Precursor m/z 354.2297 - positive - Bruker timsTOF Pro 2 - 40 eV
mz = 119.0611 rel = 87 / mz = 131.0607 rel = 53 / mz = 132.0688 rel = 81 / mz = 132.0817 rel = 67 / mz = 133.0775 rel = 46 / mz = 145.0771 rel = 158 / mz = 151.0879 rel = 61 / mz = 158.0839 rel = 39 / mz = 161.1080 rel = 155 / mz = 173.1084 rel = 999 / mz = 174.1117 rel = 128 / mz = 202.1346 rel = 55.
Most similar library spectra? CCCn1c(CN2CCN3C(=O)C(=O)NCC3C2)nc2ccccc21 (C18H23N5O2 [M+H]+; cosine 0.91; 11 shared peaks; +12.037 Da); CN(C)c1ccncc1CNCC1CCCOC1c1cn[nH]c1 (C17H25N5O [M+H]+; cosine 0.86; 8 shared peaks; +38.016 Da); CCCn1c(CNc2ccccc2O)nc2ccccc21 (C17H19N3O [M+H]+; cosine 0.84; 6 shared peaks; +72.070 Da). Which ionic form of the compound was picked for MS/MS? [M+H]+. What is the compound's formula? C20H27N5O. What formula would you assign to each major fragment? 173.1084 C11H13N2+; 161.1080 C10H13N2+; 145.0771 C9H9N2+; 132.0688 C8H8N2+; 119.0611 C7H7N2+. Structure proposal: CCCn1c(CNCC2CCOC2c2ccnn2C)nc2ccccc21. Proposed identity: {[(2R,3S)-2-(1-methyl-1H-pyrazol-5-yl)oxolan-3-yl]methyl}[(1-propyl-1H-1,3-benzodiazol-2-yl)methyl]amine.
